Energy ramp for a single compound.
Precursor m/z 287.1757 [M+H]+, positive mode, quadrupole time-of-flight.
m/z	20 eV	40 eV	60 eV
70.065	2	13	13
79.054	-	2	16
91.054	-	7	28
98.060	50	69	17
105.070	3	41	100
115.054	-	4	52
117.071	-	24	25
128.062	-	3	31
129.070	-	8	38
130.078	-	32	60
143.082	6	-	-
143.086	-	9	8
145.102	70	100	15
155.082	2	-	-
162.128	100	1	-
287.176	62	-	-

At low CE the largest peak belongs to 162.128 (C11H16N+); by high CE, 105.070 (C8H9+) is largest.
{"fragments": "162.128 C11H16N+, 145.102 C11H13+, 130.078 C10H10+, 129.070 C10H9+, 128.062 C10H8+, 117.071 C9H9+, 115.054 C9H7+, 105.070 C8H9+", "formula": "C17H22N2O2", "smiles": "Cc1ccc(C2CCCN2C(=O)C2CCCC(=O)N2)cc1", "name": "(6R)-6-[2-(4-methylphenyl)pyrrolidine-1-carbonyl]piperidin-2-one"}
